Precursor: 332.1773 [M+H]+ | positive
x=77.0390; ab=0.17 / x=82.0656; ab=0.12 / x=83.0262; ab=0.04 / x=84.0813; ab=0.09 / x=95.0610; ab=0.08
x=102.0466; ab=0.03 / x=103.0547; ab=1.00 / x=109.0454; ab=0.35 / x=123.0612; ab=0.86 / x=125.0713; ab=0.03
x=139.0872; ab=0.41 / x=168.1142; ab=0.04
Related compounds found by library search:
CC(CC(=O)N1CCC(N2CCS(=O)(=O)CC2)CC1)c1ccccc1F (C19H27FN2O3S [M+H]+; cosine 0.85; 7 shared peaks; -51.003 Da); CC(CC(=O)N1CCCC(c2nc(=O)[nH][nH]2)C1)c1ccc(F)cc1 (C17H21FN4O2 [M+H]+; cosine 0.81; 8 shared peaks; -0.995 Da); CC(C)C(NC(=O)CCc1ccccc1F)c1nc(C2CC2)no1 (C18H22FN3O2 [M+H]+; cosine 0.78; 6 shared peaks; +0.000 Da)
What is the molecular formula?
C18H22FN3O2
Predicted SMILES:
Cc1noc(C2CCCN(C(=O)CC(C)c3cccc(F)c3)C2)n1
Instrument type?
Bruker timsTOF Pro 2
Which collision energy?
60 eV
Collision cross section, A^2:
169.7
